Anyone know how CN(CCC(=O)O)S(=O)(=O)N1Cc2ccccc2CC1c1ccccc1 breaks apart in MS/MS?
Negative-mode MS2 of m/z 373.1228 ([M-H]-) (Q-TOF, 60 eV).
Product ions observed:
n	MZ	Relative intensity	ion
1	63.963	19	O2S-
2	64.971	23	HO2S-
3	93.997	100	CH4NO2S-
4	102.056	3	C4H8NO2-
CCS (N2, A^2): 185.0
